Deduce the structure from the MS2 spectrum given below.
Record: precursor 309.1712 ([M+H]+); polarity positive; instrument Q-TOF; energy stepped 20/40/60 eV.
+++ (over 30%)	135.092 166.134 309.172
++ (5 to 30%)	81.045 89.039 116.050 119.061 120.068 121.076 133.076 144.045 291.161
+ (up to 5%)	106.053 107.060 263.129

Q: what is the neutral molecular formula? C18H20N4O. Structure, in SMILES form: CN(CC1CCn2ccnc2C1)C(=O)c1cc2ccccc2[nH]1. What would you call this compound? N-({5H,6H,7H,8H-imidazo[1,2-a]pyridin-7-yl}methyl)-N-methyl-1H-indole-2-carboxamide.
